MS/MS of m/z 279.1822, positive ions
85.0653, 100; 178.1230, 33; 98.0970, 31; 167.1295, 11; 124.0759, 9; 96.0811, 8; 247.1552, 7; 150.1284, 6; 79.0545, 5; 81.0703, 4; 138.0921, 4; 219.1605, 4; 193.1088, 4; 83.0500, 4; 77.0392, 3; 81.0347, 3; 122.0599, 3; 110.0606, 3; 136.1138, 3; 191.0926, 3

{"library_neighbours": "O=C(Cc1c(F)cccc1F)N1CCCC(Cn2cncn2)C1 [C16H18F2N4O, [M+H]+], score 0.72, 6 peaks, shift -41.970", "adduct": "[M+H]+", "neutral_mass": "278.1743", "formula": "C14H22N4O2", "smiles": "COC1(C(=O)N2CCCC(Cn3cncn3)C2)CCC1", "instrument": "Bruker timsTOF Pro 2", "collision_energy": "40 eV", "ccs": "165.3"}
